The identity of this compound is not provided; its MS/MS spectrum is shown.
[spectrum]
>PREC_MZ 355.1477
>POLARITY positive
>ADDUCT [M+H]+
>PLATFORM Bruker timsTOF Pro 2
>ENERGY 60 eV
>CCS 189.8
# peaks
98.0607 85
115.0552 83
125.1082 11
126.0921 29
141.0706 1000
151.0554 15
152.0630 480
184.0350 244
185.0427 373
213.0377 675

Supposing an [M+H]+ ion, M works out to 355.1477 - 1.0073 = 354.1404 Da.
Of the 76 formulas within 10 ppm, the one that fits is C20H22N2O2S (+0.6 ppm, RDBE 11).
With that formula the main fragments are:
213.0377 C13H9OS+, loss of C7H14N2O
185.0427 C12H9S+, loss of C8H14N2O2
184.0350 C12H8S+, loss of C8H15N2O2
98.0607 C5H8NO+, loss of C15H15NOS
Which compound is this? N-[3-(2-oxopyrrolidin-1-yl)propyl]-4H,5H-naphtho[1,2-b]thiophene-2-carboxamide, C20H22N2O2S, SMILES O=C(NCCCN1CCCC1=O)c1cc2c(s1)-c1ccccc1CC2.
